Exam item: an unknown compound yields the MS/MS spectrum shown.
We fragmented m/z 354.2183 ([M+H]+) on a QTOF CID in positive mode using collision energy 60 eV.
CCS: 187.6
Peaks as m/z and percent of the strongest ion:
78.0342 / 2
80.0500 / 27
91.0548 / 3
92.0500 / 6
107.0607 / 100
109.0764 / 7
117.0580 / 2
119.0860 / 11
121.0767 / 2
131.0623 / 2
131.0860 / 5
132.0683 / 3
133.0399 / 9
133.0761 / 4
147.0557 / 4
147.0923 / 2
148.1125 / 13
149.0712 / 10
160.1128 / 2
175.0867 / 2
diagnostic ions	91.0548 = benzyl/tropylium
formula	C21H27N3O2
rdbe	10
groups	amide, methoxy, tertiary amine, benzene ring, pyridine
smiles	COC(C)CC(=O)Nc1ncccc1CN1CCc2ccccc2CC1
name	3-methoxy-N-{3-[(2,3,4,5-tetrahydro-1H-3-benzazepin-3-yl)methyl]pyridin-2-yl}butanamide
